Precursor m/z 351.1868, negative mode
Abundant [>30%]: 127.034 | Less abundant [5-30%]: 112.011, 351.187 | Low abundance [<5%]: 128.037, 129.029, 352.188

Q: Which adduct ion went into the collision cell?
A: [M-H]-
Q: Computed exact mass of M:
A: 352.1933
Q: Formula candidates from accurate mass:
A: C17H28N4O2S (+2.2 ppm), C22H25FN2O (-2.9 ppm), C16H32O6S (+6.0 ppm), C15H27F3N4S (+9.2 ppm); 38 CHNOPSFCl formulas within 10 ppm
Q: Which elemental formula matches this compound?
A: C17H28N4O2S
Q: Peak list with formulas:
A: 127.034 C5H7N2S-; 112.011 C4H4N2S-
Q: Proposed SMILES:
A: CCN(CC)C(=O)C1(NC(=O)Nc2nc(C)c(C)s2)CCCCC1
Q: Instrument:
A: Bruker timsTOF Pro 2
Q: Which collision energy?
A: stepped 20/40/60 eV
Q: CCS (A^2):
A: 190.5
